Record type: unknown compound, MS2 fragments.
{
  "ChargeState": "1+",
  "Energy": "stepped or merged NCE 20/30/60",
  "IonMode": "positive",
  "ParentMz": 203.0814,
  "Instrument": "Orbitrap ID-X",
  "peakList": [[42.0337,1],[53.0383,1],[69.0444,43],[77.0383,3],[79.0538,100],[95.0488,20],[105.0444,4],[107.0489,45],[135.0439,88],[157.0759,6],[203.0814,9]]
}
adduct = [M+H]+
formula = C11H10N2O2
smiles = O=C(O)C(c1ccccc1)n1cccn1
